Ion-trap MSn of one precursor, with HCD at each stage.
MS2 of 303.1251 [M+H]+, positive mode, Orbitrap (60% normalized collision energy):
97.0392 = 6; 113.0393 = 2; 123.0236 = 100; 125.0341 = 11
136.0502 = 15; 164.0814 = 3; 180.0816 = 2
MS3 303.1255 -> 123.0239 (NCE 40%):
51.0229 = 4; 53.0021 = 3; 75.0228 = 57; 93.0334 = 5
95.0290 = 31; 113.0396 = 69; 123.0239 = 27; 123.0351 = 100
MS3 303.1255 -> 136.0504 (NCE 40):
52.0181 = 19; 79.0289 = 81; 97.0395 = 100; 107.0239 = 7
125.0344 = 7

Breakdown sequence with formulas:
C15H16FN4O2+ -(C8H12N4O)-> C7H4FO+
C15H16FN4O2+ -(C9H10FNO)-> C6H6N3O+
{"formula": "C15H15FN4O2", "smiles": "C(=O)(NCCCNC(=O)c1ccccc1F)c1cnccn1"}
